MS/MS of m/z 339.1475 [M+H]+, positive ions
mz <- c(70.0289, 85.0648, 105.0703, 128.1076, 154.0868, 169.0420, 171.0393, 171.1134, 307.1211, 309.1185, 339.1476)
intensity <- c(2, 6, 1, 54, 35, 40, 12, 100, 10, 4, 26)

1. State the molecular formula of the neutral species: C17H23ClN2O3
2. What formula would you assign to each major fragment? 307.1211 C16H20ClN2O2+, 171.1134 C8H15N2O2+, 169.0420 C9H10ClO+, 154.0868 C8H12NO2+, 128.1076 C7H14NO+
3. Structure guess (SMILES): COCC(NC(=O)N1CCOC2CCCC21)c1ccc(Cl)cc1
4. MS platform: Bruker timsTOF Pro 2
5. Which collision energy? 20 eV
6. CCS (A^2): 182.2
